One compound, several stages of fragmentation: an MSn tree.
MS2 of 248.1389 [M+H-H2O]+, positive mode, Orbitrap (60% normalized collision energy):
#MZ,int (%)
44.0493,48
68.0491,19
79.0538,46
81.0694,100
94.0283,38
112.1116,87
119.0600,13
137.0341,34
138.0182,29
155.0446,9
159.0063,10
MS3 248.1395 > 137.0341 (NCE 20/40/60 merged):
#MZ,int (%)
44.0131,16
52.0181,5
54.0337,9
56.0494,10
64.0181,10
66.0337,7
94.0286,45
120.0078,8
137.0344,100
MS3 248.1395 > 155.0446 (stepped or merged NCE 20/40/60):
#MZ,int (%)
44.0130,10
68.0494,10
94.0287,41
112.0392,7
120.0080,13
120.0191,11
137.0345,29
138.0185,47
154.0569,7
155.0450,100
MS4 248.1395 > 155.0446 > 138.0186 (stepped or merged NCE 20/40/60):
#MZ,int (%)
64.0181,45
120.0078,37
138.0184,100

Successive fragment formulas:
C13H18N3O2+ -(C7H13N)-> C6H5N2O2+
{"formula": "C13H19N3O3", "smiles": "CN(CC1(O)CCCC1)C(=O)c1cc(C(N)=O)c[nH]1"}
